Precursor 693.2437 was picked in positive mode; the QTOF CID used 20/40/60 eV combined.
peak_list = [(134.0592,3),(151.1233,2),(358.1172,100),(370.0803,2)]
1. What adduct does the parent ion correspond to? [2M+Na]+
2. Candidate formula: C19H17N3O3
3. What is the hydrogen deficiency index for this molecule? 13
4. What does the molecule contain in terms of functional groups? amide, alcohol, benzene ring, pyridine
5. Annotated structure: c1ccc2c(c1)CC(O)C2NC(=O)c1c(-c2ccccn2)noc1C
6. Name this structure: N-[(1S,2R)-2-hydroxy-2,3-dihydro-1H-inden-1-yl]-5-methyl-3-(pyridin-2-yl)-1,2-oxazole-4-carboxamide
